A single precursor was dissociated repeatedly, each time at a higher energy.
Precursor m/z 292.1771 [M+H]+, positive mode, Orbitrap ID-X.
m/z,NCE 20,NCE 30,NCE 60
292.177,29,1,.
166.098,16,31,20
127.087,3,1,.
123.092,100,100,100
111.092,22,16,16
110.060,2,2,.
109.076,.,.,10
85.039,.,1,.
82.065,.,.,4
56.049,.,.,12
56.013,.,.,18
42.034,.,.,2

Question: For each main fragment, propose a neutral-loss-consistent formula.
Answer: 166.098 C8H12N3O+, 123.092 C7H11N2+, 111.092 C6H11N2+, 109.076 C6H9N2+, 56.049 C3H6N+, 56.013 C2H2NO+
Question: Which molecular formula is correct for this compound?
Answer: C14H21N5O2
Question: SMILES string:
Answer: CCc1onc(C)c1NC(=O)NCc1c(C)nn(C)c1C
